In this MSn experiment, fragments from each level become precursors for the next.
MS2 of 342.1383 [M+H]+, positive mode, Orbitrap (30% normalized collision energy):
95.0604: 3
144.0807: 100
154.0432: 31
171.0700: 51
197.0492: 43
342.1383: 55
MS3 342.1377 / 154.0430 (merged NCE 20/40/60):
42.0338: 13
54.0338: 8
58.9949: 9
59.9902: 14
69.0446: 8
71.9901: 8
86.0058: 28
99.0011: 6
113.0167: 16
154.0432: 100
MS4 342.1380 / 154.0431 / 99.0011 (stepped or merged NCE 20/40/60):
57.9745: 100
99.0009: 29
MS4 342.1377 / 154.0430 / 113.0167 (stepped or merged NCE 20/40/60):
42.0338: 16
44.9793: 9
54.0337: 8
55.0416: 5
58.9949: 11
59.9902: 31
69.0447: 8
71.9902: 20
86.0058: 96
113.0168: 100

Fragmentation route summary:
C17H20N5OS+, minus C11H12N2O gives C6H8N3S+, minus C3H5N gives C3H3N2S+
C17H20N5OS+, minus C11H12N2O gives C6H8N3S+, minus C2H3N gives C4H5N2S+
1. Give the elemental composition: C17H19N5OS
2. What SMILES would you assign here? C(C(=O)NC1CN(c2nnc(C)s2)C1)c1cn(C)c2ccccc12
